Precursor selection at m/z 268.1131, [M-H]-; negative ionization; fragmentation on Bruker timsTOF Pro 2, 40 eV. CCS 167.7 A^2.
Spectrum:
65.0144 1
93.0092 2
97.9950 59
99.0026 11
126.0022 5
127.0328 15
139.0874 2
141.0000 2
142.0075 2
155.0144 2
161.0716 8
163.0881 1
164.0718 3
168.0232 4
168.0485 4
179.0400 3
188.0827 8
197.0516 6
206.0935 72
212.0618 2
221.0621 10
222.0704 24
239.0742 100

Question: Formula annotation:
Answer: C12H19N3O2S
Question: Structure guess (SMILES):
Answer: C1CCC(NC(=O)c2cnc(NCC)s2)C(O)C1
